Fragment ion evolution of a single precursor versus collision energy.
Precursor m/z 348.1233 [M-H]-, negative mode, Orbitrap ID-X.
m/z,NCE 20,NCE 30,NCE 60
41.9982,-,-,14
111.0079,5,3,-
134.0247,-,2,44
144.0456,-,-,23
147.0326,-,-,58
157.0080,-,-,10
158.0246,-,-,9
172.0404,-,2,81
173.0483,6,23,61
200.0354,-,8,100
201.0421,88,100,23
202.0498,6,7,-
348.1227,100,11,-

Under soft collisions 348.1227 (C21H18NO4-) leads; under hard collisions 200.0354 (C11H6NO3-) leads.
FRAGMENTS: 201.0421 C11H7NO3-; 200.0354 C11H6NO3-; 173.0483 C10H7NO2-; 172.0404 C10H6NO2-; 144.0456 C9H6NO-; 134.0247 C7H4NO2-; 41.9982 CNO-
FORMULA: C21H19NO4
SMILES: Cc1ccc(C(=O)C(C)Oc2cccc(NC(=O)c3ccco3)c2)cc1
